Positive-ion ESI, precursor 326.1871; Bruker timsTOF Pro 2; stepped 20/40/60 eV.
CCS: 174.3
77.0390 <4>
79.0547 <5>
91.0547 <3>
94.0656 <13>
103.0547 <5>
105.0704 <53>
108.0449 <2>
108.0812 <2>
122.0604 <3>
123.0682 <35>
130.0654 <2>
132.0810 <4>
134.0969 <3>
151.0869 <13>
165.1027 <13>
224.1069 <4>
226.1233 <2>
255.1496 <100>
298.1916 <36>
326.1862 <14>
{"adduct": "[M+H]+", "candidate_formulas": "C19H23N3O2 (+2.4 ppm), C11H28ClN7S (-5.3 ppm), C13H28ClN3O4 (+9.2 ppm); 28 CHNOPSFCl formulas within 10 ppm", "formula": "C19H23N3O2", "fragments": "298.1916 C18H24N3O+; 255.1496 C16H19N2O+; 105.0704 C8H9+", "neutral_losses": "CO (carbon monoxide) to 298.1916", "smiles": "Cn1ccc(CN2CCCNC(=O)C2Cc2ccccc2)cc1=O", "name": "3-benzyl-4-[(1-methyl-2-oxo-1,2-dihydropyridin-4-yl)methyl]-1,4-diazepan-2-one"}
